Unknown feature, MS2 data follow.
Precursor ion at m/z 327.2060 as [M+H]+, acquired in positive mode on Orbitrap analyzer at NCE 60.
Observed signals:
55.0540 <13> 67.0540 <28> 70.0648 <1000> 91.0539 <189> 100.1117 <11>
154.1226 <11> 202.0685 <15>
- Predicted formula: C20H26N2O2
- Annotation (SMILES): O=C(NCC1(C2CC2)CC1)C1CCCN1C(=O)Cc1ccccc1
